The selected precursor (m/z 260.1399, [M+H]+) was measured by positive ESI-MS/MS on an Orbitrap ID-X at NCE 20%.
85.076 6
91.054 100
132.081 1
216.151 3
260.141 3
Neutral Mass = 259.1321
Formula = C14H17N3O2
Fragments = 91.054 C7H7+; 85.076 C4H9N2+
Diagnostic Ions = 91.054 = benzyl/tropylium
Rdbe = 8
Smiles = C(OC(=O)N1CCNCC1CC#N)c1ccccc1
